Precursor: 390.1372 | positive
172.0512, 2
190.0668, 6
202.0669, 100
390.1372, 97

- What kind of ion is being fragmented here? [M+H]+
- If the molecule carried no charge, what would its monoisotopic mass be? 389.1288
- Formulas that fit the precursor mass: C21H16FN5O2 (+2.9 ppm), C16H23NO10 (-5.8 ppm), C15H20F5NO5 (+9.7 ppm); 116 CHNOPSFCl formulas within 10 ppm
- Identify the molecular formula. C21H16FN5O2
- Identify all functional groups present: amide, benzene ring, pyridine, aryl fluoride
- Top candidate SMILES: O=C(NCc1cccnc1Oc1cccc(F)c1)c1cnn(-c2ccccc2)n1
- Which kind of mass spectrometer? Bruker timsTOF Pro 2
- Energy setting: 20 eV
- Collision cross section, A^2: 199.7
